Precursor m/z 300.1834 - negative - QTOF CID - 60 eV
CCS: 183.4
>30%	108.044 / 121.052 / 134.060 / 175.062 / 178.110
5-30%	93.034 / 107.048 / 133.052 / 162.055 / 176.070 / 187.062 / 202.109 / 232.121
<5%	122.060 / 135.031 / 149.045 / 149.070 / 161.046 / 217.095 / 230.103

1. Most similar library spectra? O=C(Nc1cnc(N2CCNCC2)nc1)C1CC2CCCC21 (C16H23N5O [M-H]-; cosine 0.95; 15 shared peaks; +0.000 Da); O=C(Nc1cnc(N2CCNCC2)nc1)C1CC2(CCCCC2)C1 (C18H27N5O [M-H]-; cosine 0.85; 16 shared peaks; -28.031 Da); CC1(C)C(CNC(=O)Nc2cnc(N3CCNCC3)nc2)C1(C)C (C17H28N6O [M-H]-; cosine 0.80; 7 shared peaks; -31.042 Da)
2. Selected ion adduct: [M-H]-
3. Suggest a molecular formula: C16H23N5O
4. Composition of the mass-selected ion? C16H22N5O-
5. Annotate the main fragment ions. 232.121 C11H14N5O-, 187.062 C9H7N4O-, 178.110 C8H12N5-, 175.062 C8H7N4O-, 162.055 C7H6N4O-, 121.052 C5H5N4-, 108.044 C6H6NO-, 107.048 C7H7O-
6. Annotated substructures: amide, secondary amine, piperazine, pyrimidine
7. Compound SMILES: O=C(Nc1cnc(N2CCNCC2)nc1)C1CCC12CCC2
